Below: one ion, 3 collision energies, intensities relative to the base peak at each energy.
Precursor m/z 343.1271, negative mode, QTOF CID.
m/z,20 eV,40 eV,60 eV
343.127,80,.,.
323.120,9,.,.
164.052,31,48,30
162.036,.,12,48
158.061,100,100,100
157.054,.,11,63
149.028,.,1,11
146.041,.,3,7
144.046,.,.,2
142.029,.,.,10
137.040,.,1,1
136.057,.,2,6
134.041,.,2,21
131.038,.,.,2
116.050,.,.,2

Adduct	[M-H]-
Fragments	164.052 C9H7FNO-; 162.036 C9H5FNO-; 158.061 C10H8NO-; 157.054 C10H7NO-; 134.041 C8H5FN-
Formula	C19H18F2N2O2
Smiles	CC(NC(=O)CCc1ccc(F)cc1F)c1ccc2c(c1)CC(=O)N2
